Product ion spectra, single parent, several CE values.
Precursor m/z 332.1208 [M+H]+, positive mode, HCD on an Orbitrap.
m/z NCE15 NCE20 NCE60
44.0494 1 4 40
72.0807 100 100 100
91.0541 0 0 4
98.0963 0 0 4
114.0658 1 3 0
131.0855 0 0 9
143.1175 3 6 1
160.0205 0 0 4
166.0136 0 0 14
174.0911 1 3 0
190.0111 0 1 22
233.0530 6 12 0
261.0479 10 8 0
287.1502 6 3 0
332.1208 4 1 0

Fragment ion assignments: 233.0530 C9H8F3N2O2+; 190.0111 C7H3F3NO2+; 72.0807 C4H10N+; 44.0494 C2H6N+
Best-fit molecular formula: C14H16F3N3O3
Compound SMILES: CC(NC(=O)c1c[nH]c(=O)c(C(F)(F)F)c1)C(=O)N1CCCC1
